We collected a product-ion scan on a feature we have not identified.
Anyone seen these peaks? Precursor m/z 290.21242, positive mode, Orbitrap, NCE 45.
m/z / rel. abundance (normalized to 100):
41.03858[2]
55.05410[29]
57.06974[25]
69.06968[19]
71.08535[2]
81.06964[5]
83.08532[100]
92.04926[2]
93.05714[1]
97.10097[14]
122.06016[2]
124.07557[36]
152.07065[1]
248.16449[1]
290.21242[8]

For [M+H]+ the neutral molecule weighs 290.21242 - 1.0073 = 289.2051.
Neutral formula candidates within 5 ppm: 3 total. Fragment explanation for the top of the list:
C15H28FNO3 -0.6 ppm, 82%
C11H27N7S +1.0 ppm, 84%
C18H27NO2 +3.3 ppm, 100%
Under C18H27NO2, m/z 124.07557 reads as C7H10NO+; under C11H27N7S it has no valid formula.
Most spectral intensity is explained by C18H27NO2; it sits at +3.3 ppm with RDBE 6.
Assign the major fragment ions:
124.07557 C7H10NO+, loss of C11H18O
83.08532 C6H11+, loss of C12H17NO2
69.06968 C5H9+, loss of C13H19NO2
57.06974 C4H9+, loss of C14H19NO2; butyl cation
55.05410 C4H7+, loss of C14H21NO2
Note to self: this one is COc1ccc(NC(=O)C2CC(C)CCC2C(C)C)cc1, C18H27NO2.
